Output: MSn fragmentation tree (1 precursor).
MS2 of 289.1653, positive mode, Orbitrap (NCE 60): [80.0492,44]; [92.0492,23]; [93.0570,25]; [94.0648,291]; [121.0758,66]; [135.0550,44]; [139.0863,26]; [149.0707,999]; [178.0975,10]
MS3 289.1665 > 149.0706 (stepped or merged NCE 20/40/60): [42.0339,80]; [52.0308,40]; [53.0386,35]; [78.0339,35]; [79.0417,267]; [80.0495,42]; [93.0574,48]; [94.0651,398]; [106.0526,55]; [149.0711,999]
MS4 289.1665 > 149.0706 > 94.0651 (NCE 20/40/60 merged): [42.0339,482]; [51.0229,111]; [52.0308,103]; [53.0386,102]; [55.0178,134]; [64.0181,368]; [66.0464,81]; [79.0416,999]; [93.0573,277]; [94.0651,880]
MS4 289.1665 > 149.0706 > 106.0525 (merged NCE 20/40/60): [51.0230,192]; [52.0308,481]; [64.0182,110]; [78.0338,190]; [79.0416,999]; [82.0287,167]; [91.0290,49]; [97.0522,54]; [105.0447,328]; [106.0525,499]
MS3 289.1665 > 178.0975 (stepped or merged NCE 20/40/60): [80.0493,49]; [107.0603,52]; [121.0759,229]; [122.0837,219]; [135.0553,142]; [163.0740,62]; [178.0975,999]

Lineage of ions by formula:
C15H21N4O2+ -(C7H12N2O)-> C8H9N2O+ -(C2HNO)-> C6H8N+
C15H21N4O2+ -(C7H12N2O)-> C8H9N2O+ -(C2H3O)-> C6H6N2+
C15H21N4O2+ -(C6H9NO)-> C9H12N3O+
Note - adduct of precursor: [M+H]+
Q: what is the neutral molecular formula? C15H20N4O2
Translate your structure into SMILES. CN(C)c1ccc(C(=O)N2CCN(C3CC3)C(=O)C2)cn1
